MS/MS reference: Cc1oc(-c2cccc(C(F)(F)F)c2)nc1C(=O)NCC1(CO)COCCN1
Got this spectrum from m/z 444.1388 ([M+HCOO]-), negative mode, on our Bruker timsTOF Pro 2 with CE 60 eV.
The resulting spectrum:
Mass Abundance Ion
84.045 0.567 C4H6NO-
145.027 1.000 C7H4F3-
170.023 0.181
171.043 0.095
186.036 0.250 C11H5FNO-
206.042 0.283 C11H6F2NO-
226.048 0.694
268.045 0.199
Ion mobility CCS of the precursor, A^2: 278.9
